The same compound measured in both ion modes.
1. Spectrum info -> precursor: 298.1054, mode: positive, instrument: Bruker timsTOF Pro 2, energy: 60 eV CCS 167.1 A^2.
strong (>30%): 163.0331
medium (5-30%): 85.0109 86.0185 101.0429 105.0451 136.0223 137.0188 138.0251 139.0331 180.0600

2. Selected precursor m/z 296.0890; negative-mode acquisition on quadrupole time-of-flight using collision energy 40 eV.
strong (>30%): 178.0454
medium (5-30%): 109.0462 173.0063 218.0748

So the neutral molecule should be 297.0981 from 298.1054 as [M+H]+; 297.0963 from 296.0890 as [M-H]-.
Which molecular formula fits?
C13H19N3OS2
Note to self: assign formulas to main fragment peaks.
from the [M-H]- precursor, 218.0748 C11H12N3S-; 178.0454 C8H8N3S-
Structure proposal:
C(O)CC(CSC)Nc1nc(C)nc2scc(C)c12
Record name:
3-({2,5-dimethylthieno[2,3-d]pyrimidin-4-yl}amino)-4-(methylsulfanyl)butan-1-ol
